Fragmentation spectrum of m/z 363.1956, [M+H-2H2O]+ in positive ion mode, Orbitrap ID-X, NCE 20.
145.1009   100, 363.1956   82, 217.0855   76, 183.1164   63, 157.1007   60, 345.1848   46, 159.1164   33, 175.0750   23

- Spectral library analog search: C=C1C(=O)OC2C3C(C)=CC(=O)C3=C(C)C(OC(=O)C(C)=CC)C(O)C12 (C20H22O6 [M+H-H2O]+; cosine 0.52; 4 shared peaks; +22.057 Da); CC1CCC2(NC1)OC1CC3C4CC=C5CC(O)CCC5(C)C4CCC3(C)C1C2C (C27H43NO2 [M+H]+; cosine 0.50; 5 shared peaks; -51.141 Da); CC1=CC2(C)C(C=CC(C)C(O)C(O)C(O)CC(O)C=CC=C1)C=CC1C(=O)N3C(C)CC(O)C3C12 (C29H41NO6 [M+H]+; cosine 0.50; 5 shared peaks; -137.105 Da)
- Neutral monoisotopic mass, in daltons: 398.2093
- What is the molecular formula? C24H30O5
- Structural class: Lipids and lipid-like molecules > Fatty Acyls > Fatty alcohols
- Name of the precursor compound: beraprost
- Give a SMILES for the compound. C(=O)(O)CCCc1cccc2c1OC1CC(O)C(C=CC(O)C(C)CC#CC)C21
